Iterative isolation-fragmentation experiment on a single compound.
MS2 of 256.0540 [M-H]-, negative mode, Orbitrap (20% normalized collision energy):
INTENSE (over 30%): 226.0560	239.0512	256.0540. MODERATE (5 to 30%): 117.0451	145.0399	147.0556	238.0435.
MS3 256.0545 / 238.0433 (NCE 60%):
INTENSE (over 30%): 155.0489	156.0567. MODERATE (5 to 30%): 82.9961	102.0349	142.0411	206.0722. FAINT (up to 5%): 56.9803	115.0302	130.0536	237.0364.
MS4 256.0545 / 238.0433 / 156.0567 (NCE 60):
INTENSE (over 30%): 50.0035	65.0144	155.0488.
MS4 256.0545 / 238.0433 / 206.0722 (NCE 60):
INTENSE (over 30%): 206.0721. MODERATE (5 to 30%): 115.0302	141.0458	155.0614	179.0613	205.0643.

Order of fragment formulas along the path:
C13H10N3OS-, minus H2O gives C13H8N3S-, minus C4H2S gives C9H6N3-
C13H10N3OS-, minus H2O gives C13H8N3S-, minus S gives C13H8N3-
{"formula": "C13H11N3OS", "smiles": "ON=C(Cc1nc2ccccc2[nH]1)c1cccs1", "name": "(1Z)-2-(1H-benzimidazol-2-yl)-1-thien-2-ylethanone oxime"}
